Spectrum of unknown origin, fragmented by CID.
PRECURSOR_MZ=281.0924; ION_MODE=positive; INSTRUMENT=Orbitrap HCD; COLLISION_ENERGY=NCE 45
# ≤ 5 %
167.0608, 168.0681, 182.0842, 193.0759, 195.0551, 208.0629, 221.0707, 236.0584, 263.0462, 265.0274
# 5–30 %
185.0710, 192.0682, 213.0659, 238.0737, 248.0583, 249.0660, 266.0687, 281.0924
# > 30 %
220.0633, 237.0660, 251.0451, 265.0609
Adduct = [M+H]+
Formula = C16H12N2O3
Class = Alkaloids and derivatives / Indolonaphthyridine alkaloids
Groups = methoxy; benzene ring; pyridine; indole
Name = 4,5-DIMETHOXYCANTHIN-6-ONE
Smiles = COc1c(OC)c2nccc3c4ccccc4n(c1=O)c23
